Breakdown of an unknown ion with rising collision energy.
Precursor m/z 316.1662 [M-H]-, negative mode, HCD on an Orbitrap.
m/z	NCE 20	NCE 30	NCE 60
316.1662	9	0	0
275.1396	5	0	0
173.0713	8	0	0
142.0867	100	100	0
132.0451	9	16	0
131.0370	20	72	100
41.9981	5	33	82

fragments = 142.0867 C7H12NO2-; 41.9981 CNO-
formula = C17H23N3O3
smiles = Cc1noc(-c2ccccc2)c1NC(=O)NC(C)(C)C(C)(C)O
